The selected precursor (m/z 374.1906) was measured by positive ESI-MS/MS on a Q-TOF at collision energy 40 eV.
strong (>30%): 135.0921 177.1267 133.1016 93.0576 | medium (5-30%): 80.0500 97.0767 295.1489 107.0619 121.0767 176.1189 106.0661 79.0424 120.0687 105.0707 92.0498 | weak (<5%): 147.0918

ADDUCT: [M+H]+
NEUTRAL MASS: 373.1824
PRECURSOR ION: C20H28N3O2S+
FORMULA: C20H27N3O2S
RDBE: 9
SMILES: Cc1cc(C)c(C)c(S(=O)(=O)N2CCN(Cc3ccncc3)CC2)c1C
